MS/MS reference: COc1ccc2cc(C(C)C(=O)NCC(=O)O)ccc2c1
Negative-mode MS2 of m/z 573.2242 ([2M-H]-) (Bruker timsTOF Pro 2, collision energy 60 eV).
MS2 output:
#m/z	RelativeIntensity	annotation
74.0249	1.000	C2H4NO2-
100.0058	0.021	C3H2NO3-
169.0659	0.235	C12H9O-
170.0613	0.691
170.0740	0.696	C12H10O-
183.0818	0.039	C13H11O-
184.0905	0.188	C13H12O-
186.0935	0.022	C12H12NO-
197.0629	0.023	C13H9O2-
226.0830	0.042
286.1089	0.059	C16H16NO4-
CCS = 233.5
